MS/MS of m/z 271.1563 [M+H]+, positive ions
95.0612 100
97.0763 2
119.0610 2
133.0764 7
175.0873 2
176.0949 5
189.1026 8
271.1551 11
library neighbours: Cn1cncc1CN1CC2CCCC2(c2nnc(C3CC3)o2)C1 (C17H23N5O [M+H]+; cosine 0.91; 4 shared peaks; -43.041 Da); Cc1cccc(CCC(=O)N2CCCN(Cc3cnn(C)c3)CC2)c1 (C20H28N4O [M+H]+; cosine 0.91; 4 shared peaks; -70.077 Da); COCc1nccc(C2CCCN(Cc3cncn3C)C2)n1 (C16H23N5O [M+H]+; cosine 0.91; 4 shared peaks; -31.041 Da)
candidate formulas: C7H20ClFN8 (+2.5 ppm), C13H23N2O2P (-2.6 ppm), C15H18N4O (+3.6 ppm), C11H24ClFN2O2 (-7.4 ppm), C12H24F2O2S (+9.3 ppm); 16 CHNOPSFCl formulas within 10 ppm
formula: C15H18N4O
precursor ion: C15H19N4O+
fragments: 189.1026 C11H13N2O+, 176.0949 C10H12N2O+, 133.0764 C8H9N2+, 95.0612 C5H7N2+
rdbe: 9
smiles: CC1CN(Cc2ccnn2C)c2ccccc2NC1=O
instrument: Bruker timsTOF Pro 2
collision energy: 20 eV
